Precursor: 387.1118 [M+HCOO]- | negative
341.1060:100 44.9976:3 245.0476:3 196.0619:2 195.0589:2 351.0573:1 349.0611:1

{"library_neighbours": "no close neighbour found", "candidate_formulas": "C19H19ClN2O2 (+0.3 ppm), C18H19N2O3P (+0.8 ppm), C11H23ClN4O4S (+2.2 ppm), C14H20Cl2N6 (+2.8 ppm), C13H23FO7S (-3.7 ppm); 37 CHNOPSFCl formulas within 5 ppm", "formula": "C19H19ClN2O2", "fragments": "341.1060 C19H18ClN2O2-", "rdbe": "11", "smiles": "O=C(Nc1ccccc1)c1ccc(Cl)c(NC(=O)C2CCCC2)c1", "name": "4-chloro-3-[(cyclopentylcarbonyl)amino]-N-phenylbenzamide", "instrument": "Orbitrap ID-X", "collision_energy": "NCE 20/60 merged"}
